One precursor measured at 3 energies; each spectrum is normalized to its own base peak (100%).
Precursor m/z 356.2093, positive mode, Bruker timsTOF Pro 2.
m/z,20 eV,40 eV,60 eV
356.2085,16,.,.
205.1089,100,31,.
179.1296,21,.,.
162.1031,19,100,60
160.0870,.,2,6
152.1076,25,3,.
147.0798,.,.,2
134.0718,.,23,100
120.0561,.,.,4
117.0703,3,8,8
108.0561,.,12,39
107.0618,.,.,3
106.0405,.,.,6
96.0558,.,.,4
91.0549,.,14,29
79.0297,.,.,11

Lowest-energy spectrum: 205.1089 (C10H13N4O+) on top. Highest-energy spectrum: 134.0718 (C7H8N3+) on top.
Determine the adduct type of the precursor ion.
[M+H]+
Annotated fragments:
205.1089 C10H13N4O+; 179.1296 C9H15N4+; 162.1031 C9H12N3+; 152.1076 C9H14NO+; 134.0718 C7H8N3+; 108.0561 C5H6N3+; 91.0549 C7H7+; 79.0297 C4H3N2+
Assigned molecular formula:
C19H25N5O2
Proposed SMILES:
O=C(NC(CO)Cc1ccccc1)NC1CCCN(c2ncccn2)C1
